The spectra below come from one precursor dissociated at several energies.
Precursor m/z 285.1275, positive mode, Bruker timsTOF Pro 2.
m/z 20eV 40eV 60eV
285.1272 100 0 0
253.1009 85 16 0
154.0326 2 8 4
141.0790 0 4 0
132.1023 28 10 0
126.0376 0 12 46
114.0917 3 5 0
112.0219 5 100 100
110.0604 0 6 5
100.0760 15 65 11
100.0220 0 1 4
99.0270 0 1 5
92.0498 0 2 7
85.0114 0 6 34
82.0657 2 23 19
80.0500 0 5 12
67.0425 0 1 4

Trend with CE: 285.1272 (C13H21N2O3S+) dominant early, 112.0219 (C5H6NS+) dominant late.
Adduct: [M+H]+
Formula: C13H20N2O3S
Smiles: COCC1CC(O)CN1C(=O)CCc1scnc1C
